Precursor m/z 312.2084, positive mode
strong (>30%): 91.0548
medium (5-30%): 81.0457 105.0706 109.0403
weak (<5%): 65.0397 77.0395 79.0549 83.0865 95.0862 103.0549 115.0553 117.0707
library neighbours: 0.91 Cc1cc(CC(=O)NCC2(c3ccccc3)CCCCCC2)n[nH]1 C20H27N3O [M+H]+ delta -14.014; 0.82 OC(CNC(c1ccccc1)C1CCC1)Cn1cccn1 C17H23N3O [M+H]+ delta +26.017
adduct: [M+H]+
formula: C19H25N3O
fragments: 105.0706 C8H9+; 91.0548 C7H7+; 81.0457 C4H5N2+
smiles: O=C(Cc1ccn[nH]1)NC(CC1CCCCC1)c1ccccc1
instrument: Bruker timsTOF Pro 2
collision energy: 60 eV
